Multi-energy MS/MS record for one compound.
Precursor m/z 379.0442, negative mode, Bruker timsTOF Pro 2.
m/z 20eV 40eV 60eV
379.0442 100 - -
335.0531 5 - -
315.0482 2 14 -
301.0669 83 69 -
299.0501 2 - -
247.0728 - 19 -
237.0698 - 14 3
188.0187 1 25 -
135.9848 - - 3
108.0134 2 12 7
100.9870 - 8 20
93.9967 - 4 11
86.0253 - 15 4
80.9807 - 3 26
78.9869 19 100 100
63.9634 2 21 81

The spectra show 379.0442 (C13H16FN2O6S2-) as the strongest signal at low energy, with 78.9869 (CH3O2S-) taking its place at high energy.
Fragmented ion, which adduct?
[M-H]-
Which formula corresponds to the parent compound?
C13H17FN2O6S2
What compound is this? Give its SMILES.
s1c(F)ccc1C(=O)N1CCOC(CN(CC(=O)O)S(C)(=O)=O)C1
